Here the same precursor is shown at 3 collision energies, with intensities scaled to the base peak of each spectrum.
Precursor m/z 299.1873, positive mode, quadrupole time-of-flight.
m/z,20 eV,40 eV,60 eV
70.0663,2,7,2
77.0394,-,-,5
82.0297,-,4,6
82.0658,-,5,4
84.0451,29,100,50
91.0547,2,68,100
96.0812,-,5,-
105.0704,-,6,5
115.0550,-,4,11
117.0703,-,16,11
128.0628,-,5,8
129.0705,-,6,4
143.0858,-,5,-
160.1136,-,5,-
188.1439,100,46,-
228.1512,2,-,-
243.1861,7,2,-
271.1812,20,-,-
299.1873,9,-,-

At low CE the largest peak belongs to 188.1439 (C13H18N+); by high CE, 91.0547 (C7H7+) is largest.
ADDUCT: [M+H]+
FRAGMENTS: 188.1439 C13H18N+, 117.0703 C9H9+, 115.0550 C9H7+, 91.0547 C7H7+, 84.0451 C4H6NO+
FORMULA: C17H22N4O
SMILES: n1nn(C)cc1C(=O)N1CCC(CCc2ccccc2)CC1
